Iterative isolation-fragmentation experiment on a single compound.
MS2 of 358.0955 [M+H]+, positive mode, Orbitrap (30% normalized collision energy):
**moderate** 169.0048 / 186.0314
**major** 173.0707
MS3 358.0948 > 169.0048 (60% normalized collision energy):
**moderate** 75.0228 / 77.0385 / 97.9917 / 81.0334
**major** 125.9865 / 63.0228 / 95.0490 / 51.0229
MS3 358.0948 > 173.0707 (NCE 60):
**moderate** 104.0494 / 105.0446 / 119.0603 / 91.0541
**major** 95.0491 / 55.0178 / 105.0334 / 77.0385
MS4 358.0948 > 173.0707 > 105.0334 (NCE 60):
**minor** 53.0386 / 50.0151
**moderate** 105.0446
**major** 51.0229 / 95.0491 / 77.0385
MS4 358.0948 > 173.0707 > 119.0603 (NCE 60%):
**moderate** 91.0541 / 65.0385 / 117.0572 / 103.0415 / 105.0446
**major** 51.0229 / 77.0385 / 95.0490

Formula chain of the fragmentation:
C18H17ClN3O3+ -(C10H11N3O)-> C8H6ClO2+
C18H17ClN3O3+ -(C8H8ClNO2)-> C10H9N2O+ -(C3H4N2)-> C7H5O+
C18H17ClN3O3+ -(C8H8ClNO2)-> C10H9N2O+ -(C3H2O)-> C7H7N2+
Anyone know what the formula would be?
C18H16ClN3O3
What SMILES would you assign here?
COc1cc(Cl)cc(C(=O)NCCc2nnc(-c3ccccc3)o2)c1
